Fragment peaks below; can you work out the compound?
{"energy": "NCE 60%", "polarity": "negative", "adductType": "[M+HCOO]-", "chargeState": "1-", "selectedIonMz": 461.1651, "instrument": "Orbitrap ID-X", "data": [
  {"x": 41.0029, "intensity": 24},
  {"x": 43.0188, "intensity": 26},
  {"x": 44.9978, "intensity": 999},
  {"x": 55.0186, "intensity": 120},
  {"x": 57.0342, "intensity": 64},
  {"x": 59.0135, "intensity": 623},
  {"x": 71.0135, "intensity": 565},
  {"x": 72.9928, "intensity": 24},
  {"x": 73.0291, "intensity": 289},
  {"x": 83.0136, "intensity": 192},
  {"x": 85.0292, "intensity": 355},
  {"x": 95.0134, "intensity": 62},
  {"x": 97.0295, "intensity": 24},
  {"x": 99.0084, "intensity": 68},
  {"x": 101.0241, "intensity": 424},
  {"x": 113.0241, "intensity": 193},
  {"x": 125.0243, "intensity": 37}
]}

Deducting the [M+HCOO]- adduct from the precursor gives 461.1651 - 44.9982 = 416.1669 Da.
Exam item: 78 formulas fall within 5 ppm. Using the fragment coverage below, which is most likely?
C16H20N10O4 0.0 ppm, 100%
C25H30Cl2O -1.1 ppm, 100%
C19H28O10 -3.2 ppm, 100%
Tied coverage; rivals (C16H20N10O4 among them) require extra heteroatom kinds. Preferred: C19H28O10, -3.2 ppm, RDBE 6.
Diagnostic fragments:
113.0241 C5H5O3-, loss of C15H24O9; hexuronic-acid or hexose ring fragment
101.0241 C4H5O3-, loss of C16H24O9
85.0292 C4H5O2-, loss of C16H24O10
73.0291 C3H5O2-, loss of C17H24O10
71.0135 C3H3O2-, loss of C17H26O10
59.0135 C2H3O2-, loss of C18H26O10; acetate or sugar cross-ring ion
44.9978 CHO2-, loss of C19H28O10
Assign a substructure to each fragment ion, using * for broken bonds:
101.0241 *OC(C)C(O)C(*)O
85.0292 *C(C)C(O)C(*)O
73.0291 *OC(C)C(*)O
71.0135 *OC(C)C(*)O
Record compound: hydrangeifolin I [C19H28O10] CC1OC(OCC2OC(OCc3ccccc3)C(O)C(O)C2O)C(O)C(O)C1O
Compound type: Organic oxygen compounds > Organooxygen compounds > Carbohydrates and carbohydrate conjugates
